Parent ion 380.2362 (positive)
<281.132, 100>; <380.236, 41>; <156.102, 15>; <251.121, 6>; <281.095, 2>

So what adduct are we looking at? [M+H]+
What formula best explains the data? C20H33N3O2S
Product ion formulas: 281.132 C14H21N2O2S+; 251.121 C13H19N2OS+; 156.102 C8H14NO2+
Top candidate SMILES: CC1CCN(C(CNC(=O)N2CCC(O)C(C)(C)C2)c2cccs2)CC1
Which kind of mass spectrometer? Orbitrap ID-X
Energy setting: NCE 20%
